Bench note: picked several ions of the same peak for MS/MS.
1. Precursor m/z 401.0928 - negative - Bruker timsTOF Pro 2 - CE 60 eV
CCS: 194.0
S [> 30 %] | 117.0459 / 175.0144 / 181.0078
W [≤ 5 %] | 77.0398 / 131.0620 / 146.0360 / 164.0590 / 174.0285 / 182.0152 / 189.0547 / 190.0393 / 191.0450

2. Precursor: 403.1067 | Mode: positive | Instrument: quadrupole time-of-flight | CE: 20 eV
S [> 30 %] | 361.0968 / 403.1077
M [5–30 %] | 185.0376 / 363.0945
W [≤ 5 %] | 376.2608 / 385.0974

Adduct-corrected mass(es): 402.1001 from 401.0928 as [M-H]-, 402.0994 from 403.1067 as [M+H]+.
Q: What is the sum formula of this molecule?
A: C18H18N4O5S
Q: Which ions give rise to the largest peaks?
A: from the [M+H]+ precursor, 361.0968 C16H17N4O4S+, 185.0376 C7H9N2O2S+
Q: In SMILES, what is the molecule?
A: O=S1(=O)c2ccccc2N=CN1CC(=O)Nc1cc(NC(C)=O)ccc1OC
